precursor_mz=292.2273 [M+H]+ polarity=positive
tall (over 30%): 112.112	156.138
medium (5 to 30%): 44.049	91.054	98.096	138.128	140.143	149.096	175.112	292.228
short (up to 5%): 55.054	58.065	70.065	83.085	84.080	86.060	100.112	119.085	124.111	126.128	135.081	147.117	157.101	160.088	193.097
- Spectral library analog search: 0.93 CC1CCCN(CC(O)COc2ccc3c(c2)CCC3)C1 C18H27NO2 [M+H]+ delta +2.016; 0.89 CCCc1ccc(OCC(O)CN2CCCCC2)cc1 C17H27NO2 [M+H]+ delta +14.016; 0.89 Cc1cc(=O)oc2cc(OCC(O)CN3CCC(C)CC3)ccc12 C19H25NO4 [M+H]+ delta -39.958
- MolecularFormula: C18H29NO2
- Determine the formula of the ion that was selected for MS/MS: C18H30NO2+
- Major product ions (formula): 156.138 C9H18NO+, 112.112 C7H14N+, 98.096 C6H12N+
- functional_groups: alcohol; tertiary amine; benzene ring; piperidine
- Please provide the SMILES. Cc1cc(C)c(C)c(OCC(O)CN2CCCCC2C)c1
- MS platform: Orbitrap ID-X
- Energy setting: NCE 45%
